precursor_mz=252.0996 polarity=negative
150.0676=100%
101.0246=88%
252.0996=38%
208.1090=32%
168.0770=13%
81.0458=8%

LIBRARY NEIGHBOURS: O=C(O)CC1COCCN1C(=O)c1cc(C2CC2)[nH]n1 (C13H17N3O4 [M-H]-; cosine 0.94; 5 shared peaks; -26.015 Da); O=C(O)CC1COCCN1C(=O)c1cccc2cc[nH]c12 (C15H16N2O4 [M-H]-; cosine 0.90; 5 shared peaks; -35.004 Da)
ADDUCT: [M-H]-
FORMULA: C11H15N3O4
PRECURSOR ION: C11H14N3O4-
FRAGMENTS: 208.1090 C10H14N3O2-; 150.0676 C7H8N3O-; 101.0246 C4H5O3-
GROUPS: carboxylic acid, amide, morpholine, pyrazole
SMILES: Cc1cn[nH]c1C(=O)N1CCOCC1CC(=O)O
INSTRUMENT: Bruker timsTOF Pro 2
COLLISION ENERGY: 20 eV
CCS: 155.6
